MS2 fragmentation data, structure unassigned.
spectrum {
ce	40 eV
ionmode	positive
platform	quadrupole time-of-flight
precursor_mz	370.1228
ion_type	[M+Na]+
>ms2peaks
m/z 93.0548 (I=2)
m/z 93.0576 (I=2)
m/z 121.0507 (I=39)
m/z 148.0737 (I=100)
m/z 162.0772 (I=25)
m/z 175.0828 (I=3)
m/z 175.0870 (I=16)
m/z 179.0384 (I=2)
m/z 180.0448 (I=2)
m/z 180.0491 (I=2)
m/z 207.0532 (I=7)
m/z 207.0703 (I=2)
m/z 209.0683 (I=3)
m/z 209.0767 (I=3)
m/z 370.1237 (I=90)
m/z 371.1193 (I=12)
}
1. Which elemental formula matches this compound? C14H25N3O3S2
2. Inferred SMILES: O=S(=O)(N1CCCCC1C)N1CSCC1C(=O)N1CCCC1
